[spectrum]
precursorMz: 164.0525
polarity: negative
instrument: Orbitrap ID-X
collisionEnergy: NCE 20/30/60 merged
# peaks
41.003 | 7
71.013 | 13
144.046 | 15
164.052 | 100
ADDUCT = [M-H]-
FORMULA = C6H9F2NO2
FRAGMENTS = 144.046 C6H7FNO2-, 71.013 C3H3O2-, 41.003 C2HO-
NEUTRAL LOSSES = FH (hydrogen fluoride) to 144.046
SMILES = O=C(O)C1CN(CC(F)F)C1
NAME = 1-(2,2-difluoroethyl)azetidine-3-carboxylic acid
